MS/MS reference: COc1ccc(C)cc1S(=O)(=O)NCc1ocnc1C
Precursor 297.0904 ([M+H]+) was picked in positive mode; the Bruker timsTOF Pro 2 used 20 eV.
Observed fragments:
abundant (>30%) | 96.0449 [C5H6NO+],185.0274 [C8H9O3S+]
less abundant (5-30%) | 84.0452 [C4H6NO+],214.0542 [C9H12NO3S+],297.0903 [C13H17N2O4S+]
low abundance (<5%) | 91.0549 [C7H7+],93.0704 [C7H9+],111.0553 [C5H7N2O+],137.0600,169.0324 [C8H9O2S+]
